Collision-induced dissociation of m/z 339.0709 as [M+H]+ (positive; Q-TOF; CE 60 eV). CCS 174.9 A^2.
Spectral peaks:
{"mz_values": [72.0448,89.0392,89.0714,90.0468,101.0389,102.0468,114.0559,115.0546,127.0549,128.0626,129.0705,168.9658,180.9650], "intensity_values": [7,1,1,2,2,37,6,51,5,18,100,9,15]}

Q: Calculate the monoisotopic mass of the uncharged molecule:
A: 338.0630
Q: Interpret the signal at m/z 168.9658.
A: C7H6Br+
Q: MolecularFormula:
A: C15H19BrN2O2
Q: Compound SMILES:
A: CC(=O)NCCC(=O)NC1(c2cccc(Br)c2)CCC1
